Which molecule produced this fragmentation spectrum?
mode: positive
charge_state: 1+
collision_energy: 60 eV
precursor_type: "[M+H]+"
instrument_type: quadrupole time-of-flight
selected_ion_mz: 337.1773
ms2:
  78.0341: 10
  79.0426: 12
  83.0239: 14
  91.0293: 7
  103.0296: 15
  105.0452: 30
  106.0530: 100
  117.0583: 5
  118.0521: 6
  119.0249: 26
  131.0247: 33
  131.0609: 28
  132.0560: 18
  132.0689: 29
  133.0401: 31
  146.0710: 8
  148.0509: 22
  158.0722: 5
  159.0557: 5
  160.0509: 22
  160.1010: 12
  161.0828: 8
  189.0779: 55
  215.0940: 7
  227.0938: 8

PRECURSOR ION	C18H21N6O+
FRAGMENTS	189.0779 C9H9N4O+; 132.0689 C8H8N2+; 131.0247 C7H3N2O+; 106.0530 C6H6N2+; 105.0452 C6H5N2+
FORMULA	C18H20N6O
RDBE	12
GROUPS	aniline nitrogen; pyridine; piperidine
SMILES	Cc1noc(-c2cccnc2N2CCC(Nc3cccnc3)CC2)n1
